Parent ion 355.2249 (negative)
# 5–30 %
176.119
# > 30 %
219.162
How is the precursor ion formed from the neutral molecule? [M-H]-
State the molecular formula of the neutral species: C19H28N6O
Note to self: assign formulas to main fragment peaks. 219.162 C12H19N4-, 176.119 C10H14N3-
Which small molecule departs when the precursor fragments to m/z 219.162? C7H8N2O
Tentative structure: Cc1cc(C)n(CC(=O)N2CC(c3nc(C(C)C)n[nH]3)C(C3CC3)C2)n1
Which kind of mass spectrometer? Bruker timsTOF Pro 2
Collision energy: 40 eV
CCS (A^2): 205.8
